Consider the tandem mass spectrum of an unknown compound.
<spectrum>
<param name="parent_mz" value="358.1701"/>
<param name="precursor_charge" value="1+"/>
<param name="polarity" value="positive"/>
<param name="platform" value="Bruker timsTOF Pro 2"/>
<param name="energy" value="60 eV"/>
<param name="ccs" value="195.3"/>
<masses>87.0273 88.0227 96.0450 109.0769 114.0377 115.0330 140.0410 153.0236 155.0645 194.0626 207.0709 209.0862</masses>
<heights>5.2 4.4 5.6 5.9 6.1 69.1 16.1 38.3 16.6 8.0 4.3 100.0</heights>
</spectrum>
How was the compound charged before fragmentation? [M+H]+. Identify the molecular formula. C18H23N5OS. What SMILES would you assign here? C1(Oc2ccccn2)CCN(c2nn3cc(C(C)(C)C)nc3s2)CC1.
